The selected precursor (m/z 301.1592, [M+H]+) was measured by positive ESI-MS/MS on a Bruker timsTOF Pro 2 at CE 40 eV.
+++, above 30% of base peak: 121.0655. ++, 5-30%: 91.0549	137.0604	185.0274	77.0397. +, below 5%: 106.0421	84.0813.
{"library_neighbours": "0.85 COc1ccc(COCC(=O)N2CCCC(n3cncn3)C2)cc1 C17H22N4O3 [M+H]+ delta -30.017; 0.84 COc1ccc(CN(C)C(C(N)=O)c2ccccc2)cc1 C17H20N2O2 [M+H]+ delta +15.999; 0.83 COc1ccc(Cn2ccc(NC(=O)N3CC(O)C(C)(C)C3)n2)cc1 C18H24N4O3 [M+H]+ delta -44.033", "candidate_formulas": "C9H19F3N6O2 (-0.8 ppm), C14H24N2O3S (+3.9 ppm), C12H26F2N2S2 (+4.6 ppm), C13H27Cl2FN2 (-5.4 ppm), C8H25N6O2PS (+7.3 ppm); 30 CHNOPSFCl formulas within 10 ppm", "formula": "C14H24N2O3S", "fragments": "185.0274 C8H9O3S+; 121.0655 C8H9O+; 106.0421 C7H6O+; 91.0549 C7H7+; 77.0397 C6H5+", "smiles": "CCC(N)(CC)CNS(=O)(=O)c1ccc(OC)cc1C"}
